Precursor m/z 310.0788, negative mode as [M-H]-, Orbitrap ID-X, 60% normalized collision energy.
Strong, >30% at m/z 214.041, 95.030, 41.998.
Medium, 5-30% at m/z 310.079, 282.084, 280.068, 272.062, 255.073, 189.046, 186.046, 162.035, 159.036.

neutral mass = 311.0870
precursor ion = C17H10F2N3O-
fragments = 272.062 C17H7FN3-; 95.030 C6H4F-; 41.998 CNO-
formula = C17H11F2N3O
rdbe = 13
smiles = O=C(Nc1cnc(-c2ccc(F)cc2)nc1)c1ccc(F)cc1
